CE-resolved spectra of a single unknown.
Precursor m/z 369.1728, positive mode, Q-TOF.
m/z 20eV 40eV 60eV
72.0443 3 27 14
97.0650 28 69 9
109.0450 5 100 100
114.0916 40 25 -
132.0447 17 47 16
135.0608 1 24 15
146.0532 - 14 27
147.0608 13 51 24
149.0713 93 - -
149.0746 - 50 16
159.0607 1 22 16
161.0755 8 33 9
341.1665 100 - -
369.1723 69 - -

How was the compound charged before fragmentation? [M+H]+
Major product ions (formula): 161.0755 C11H10F+, 159.0607 C11H8F+, 149.0746 C10H10F+, 147.0608 C10H8F+, 146.0532 C10H7F+, 135.0608 C9H8F+, 114.0916 C6H12NO+, 109.0450 C7H6F+
Elemental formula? C20H21FN4O2
Compound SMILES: O=C(Cn1nnc2ccccc21)NCC1(c2cccc(F)c2)CCOCC1
